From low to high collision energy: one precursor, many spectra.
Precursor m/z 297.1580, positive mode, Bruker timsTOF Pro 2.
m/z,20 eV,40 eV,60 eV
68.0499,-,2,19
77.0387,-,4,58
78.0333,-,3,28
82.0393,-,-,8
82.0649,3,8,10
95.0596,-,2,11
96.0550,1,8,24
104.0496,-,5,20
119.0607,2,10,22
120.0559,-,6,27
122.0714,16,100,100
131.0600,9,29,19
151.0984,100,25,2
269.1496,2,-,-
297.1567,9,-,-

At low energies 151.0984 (C7H11N4+) dominates the spectrum; 122.0714 (C6H8N3+) does so at high energies.
1. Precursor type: [M+H]+
2. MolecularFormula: C14H16N8
3. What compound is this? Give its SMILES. c1ccc(-n2nnnc2CNC2CCc3ncnn3C2)cc1
